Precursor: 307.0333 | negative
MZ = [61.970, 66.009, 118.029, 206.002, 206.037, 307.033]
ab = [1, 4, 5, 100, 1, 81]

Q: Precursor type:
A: [M-H]-
Q: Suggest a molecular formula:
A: C12H12N4O2S2
Q: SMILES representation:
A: CCCc1nnc(NC2=NS(=O)(=O)c3ccccc32)s1
Q: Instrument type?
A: Orbitrap ID-X
Q: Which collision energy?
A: stepped or merged NCE 20/45/60
